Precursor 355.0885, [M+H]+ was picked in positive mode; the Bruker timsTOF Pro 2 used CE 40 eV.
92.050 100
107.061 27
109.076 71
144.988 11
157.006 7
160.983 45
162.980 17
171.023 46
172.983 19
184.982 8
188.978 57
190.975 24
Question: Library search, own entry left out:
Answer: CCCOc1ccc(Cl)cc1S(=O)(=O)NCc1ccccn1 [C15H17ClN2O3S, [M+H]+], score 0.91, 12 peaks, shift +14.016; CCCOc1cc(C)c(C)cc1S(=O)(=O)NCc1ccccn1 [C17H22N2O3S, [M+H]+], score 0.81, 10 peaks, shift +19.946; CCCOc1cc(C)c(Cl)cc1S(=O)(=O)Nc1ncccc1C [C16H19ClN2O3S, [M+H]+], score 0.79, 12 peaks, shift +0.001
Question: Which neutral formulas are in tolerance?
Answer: C16H19ClN2O3S (+2.1 ppm), C14H16ClFN6S (-4.9 ppm), C19H15FN2O2S (-7.4 ppm), C12H20F5O2PS (-8.3 ppm); 128 CHNOPSFCl formulas within 10 ppm
Question: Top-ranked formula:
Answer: C16H19ClN2O3S
Question: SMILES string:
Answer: CCCOc1cc(C)c(Cl)cc1S(=O)(=O)NCc1ccccn1
Question: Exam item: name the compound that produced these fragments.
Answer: 5-chloro-4-methyl-2-propoxy-N-[(pyridin-2-yl)methyl]benzene-1-sulfonamide
